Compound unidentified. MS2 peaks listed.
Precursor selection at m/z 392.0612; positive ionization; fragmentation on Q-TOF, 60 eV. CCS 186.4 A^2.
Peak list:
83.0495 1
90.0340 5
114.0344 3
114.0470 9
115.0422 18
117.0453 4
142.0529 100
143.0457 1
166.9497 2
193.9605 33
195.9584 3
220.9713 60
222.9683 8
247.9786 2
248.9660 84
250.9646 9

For [M+H]+ the neutral molecule weighs 392.0612 - 1.0073 = 391.0539.
Allowing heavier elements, C17H18BrN3O3 fits at +2.0 ppm (RDBE 10).
Fragment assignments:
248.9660 C10H6BrN2O+, loss of C7H13NO2
220.9713 C9H6BrN2+, loss of C8H13NO3
142.0529 C9H6N2+, loss of C8H13BrNO3
115.0422 C8H5N+, loss of C9H14BrN2O3
90.0340 C6H4N+, loss of C11H15BrN2O3
Substructures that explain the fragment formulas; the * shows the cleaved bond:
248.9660 *C(=O)c1ccc(-n2cc(Br)cn2)cc1
220.9713 *c1ccc(-n2cc(Br)cn2)cc1
142.0529 *c1ccc(-n2cc(*)cn2)cc1
Result: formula C17H18BrN3O3, SMILES O=C(c1ccc(-n2cc(Br)cn2)cc1)N1CCOCC12CCOC2
